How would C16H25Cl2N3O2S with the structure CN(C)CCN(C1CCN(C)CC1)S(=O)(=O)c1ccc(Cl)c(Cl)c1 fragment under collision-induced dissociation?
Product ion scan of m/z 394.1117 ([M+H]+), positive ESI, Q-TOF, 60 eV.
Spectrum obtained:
small peaks: [69.070 [C5H9+], 83.073 [C5H9N+], 84.082 [C5H10N+], 94.066 [C6H8N+], 127.123 [C7H15N2+], 144.963]
mid-size peaks: [72.082 [C4H10N+], 82.065 [C5H8N+], 96.082 [C6H10N+], 111.092 [C6H11N2+]]
big peaks: [70.065 [C4H8N+], 98.097 [C6H12N+]]
Collision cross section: 190.0
